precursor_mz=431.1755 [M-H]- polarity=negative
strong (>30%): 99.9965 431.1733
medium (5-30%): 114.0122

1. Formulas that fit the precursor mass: C21H28N4O4S (-0.8 ppm), C12H27F3N10S2 (+3.3 ppm), C19H33ClF3O3P (+4.6 ppm); 86 CHNOPSFCl formulas within 5 ppm
2. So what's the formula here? C21H28N4O4S
3. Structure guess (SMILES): COc1ccc(C(c2sc3ncnn3c2O)N(C)C2CCCCC2)c(OC)c1OC
4. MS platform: Orbitrap ID-X
5. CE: NCE 20
